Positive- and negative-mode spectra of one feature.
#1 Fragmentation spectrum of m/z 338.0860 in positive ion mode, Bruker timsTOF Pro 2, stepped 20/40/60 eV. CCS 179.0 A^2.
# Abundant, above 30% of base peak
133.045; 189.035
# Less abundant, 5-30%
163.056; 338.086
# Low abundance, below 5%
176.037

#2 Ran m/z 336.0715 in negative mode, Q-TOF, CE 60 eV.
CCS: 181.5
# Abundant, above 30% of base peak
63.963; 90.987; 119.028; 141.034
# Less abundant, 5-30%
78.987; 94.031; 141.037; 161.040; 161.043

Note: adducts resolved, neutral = 337.0787 from 338.0860 as [M+H]+; 337.0788 from 336.0715 as [M-H]-.
{"formula": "C16H16FNO4S", "fragments": "from the [M+H]+ precursor, 189.035 C11H6FO2+, 176.037 C6H10NO3S+, 163.056 C10H8FO+, 133.045 C9H6F+", "smiles": "O=C(NCC1CCS(=O)(=O)C1)c1ccc(-c2ccc(F)cc2)o1"}
